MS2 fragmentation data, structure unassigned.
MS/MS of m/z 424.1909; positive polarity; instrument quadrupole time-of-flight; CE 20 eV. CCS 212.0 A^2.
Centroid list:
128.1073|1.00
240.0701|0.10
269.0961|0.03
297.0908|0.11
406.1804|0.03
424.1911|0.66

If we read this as [M+H]+, the neutral should be 424.1909 - 1.0073 = 423.1836 Da.
Of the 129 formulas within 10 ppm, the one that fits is C20H29N3O5S (+2.0 ppm, RDBE 8).
Peak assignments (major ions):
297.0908 C13H17N2O4S+, loss of C7H13NO
240.0701 C11H14NO3S+, loss of C9H16N2O2
128.1073 C7H14NO+, loss of C13H16N2O4S
Fragments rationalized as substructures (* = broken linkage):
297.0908 *C(=O)CNC(=O)c1cccc(S(=O)(=O)N(CC)CC)c1
240.0701 *C(=O)c1cccc(S(=O)(=O)N(CC)CC)c1
128.1073 *N1C2CCC1CC(O)C2
In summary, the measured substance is CCN(CC)S(=O)(=O)c1cccc(C(=O)NCC(=O)N2C3CCC2CC(O)C3)c1, of composition C20H29N3O5S.
